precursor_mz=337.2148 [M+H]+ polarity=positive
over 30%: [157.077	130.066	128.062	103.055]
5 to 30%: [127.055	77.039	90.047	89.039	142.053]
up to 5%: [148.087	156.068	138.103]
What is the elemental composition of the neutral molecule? C19H24N6. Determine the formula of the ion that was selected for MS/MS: C19H25N6+. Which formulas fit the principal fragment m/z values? 157.077 C10H9N2+; 130.066 C9H8N+; 128.062 C10H8+; 127.055 C10H7+; 103.055 C8H7+; 90.047 C7H6+; 89.039 C7H5+; 77.039 C6H5+. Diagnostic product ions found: 77.039 = phenyl. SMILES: CC(C)c1nc2n(n1)CC(NCc1ccc(-n3cccn3)cc1)CC2. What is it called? 2-(propan-2-yl)-N-{[4-(1H-pyrazol-1-yl)phenyl]methyl}-5H,6H,7H,8H-[1,2,4]triazolo[1,5-a]pyridin-6-amine. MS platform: Bruker timsTOF Pro 2. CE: 60 eV. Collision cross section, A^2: 175.4.
